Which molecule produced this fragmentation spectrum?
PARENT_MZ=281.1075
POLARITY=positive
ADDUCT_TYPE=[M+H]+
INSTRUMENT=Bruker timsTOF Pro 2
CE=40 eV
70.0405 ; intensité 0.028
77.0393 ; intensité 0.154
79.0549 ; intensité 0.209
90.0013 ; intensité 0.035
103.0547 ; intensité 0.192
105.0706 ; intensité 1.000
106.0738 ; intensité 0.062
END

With [M+H]+ as the ion type, we get M = 281.1075 - 1.0073 = 280.1002.
formula_candidates=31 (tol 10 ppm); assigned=C12H16N4O2S; error=+3.0 ppm; rdbe=7
Peak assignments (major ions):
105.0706 C8H9+, loss of C4H8N4O2S
103.0547 C8H7+, loss of C4H10N4O2S
90.0013 C2H4NOS+, loss of C10H13N3O
79.0549 C6H7+, loss of C6H10N4O2S
77.0393 C6H5+, loss of C6H12N4O2S; phenyl
Q: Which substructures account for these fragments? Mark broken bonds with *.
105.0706 *c1ccccc1CC
103.0547 *c1ccccc1CC
79.0549 *c1ccccc1*
77.0393 *c1ccccc1*
It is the C12H16N4O2S compound drawn as c1cccc(CC)c1S(=O)(=O)NCCn1cnnc1.
